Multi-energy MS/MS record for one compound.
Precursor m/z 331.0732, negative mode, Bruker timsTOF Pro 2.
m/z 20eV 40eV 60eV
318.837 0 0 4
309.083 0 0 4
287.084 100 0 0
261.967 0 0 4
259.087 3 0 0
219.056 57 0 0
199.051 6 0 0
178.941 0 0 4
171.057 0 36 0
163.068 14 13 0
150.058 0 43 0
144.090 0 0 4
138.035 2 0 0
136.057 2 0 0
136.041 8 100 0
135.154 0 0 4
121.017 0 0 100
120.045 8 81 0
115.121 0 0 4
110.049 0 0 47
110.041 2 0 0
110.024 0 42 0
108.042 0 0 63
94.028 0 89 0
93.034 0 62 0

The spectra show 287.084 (C15H12FN2O3-) as the strongest signal at low energy, with 121.017 (C6H3NO2-) taking its place at high energy.
Precursor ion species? [M-H]-
What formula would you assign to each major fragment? 287.084 C15H12FN2O3-, 219.056 C14H7N2O-, 171.057 C10H7N2O-, 163.068 C9H8FN2-, 121.017 C6H3NO2-, 120.045 C7H6NO-, 110.024 C5H4NO2-, 94.028 C5H4NO-
What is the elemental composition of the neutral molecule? C16H13FN2O5
Structure, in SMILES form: O=C(O)c1ccc(C(=O)NC2CCN(c3ccccc3F)C2=O)o1
Which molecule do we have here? 5-{[1-(2-fluorophenyl)-2-oxopyrrolidin-3-yl]carbamoyl}furan-2-carboxylic acid
